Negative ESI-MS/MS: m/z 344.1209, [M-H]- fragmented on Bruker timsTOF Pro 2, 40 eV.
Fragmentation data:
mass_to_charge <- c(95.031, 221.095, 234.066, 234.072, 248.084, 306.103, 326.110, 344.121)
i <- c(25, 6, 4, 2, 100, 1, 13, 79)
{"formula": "C21H16FN3O", "smiles": "Cc1cccn2c(NC(=O)c3ccc(F)cc3)c(-c3ccccc3)nc12"}
